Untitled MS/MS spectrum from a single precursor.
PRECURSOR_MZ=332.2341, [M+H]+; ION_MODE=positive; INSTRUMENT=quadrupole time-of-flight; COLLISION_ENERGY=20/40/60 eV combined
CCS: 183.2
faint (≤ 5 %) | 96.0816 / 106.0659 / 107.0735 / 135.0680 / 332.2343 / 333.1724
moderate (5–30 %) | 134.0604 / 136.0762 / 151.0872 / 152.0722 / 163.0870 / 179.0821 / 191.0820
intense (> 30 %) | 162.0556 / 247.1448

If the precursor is [M+H]+, then M = 332.2341 - 1.0073 = 331.2268 Da.
Within 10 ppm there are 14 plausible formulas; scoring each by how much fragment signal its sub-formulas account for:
C12H29N9S +0.5 ppm, 80%
C19H29N3O2 +2.6 ppm, 94%
C9H27F2N9O2 +3.8 ppm, 48%
C14H30ClN7 +5.1 ppm, 72%
C14H29F4N3O +6.5 ppm, 39%
Consensus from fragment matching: C19H29N3O2 (+2.6 ppm error, RDBE 7).
With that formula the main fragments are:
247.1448 C14H19N2O2+, loss of C5H11N
191.0820 C10H11N2O2+, loss of C9H19N
163.0870 C9H11N2O+, loss of C10H19NO
162.0556 C9H8NO2+, loss of C10H22N2
136.0762 C8H10NO+, loss of C11H20N2O
Q: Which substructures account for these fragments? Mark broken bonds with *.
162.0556 *C(=O)Cc1c(C(*)=O)c(C)cn1C
Note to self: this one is Cc1cn(C)c(CC(=O)N2CCCC2C)c1C(=O)N1CCCC1C, C19H29N3O2.
Stereochemical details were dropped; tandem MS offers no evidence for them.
